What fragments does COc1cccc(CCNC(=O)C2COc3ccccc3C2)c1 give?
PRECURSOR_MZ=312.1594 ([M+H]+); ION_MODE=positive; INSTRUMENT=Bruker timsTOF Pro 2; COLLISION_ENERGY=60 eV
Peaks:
77.0386 48 C6H5+
79.0542 44 C6H7+
91.0546 12 C7H7+
103.0547 42 C8H7+
105.0702 100 C8H9+
115.0546 4 C9H7+
119.0496 2 C8H7O+
120.0575 10 C8H8O+
133.0651 8 C9H9O+
135.0808 16 C9H11O+
